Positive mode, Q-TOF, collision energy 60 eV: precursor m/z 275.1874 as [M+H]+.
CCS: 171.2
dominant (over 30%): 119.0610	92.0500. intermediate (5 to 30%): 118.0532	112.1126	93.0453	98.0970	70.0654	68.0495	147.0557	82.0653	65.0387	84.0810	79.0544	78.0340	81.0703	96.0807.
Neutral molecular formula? C15H22N4O
Tentative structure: CC1CCC(CNC(=O)c2cnc(C3CC3)nc2)N1C
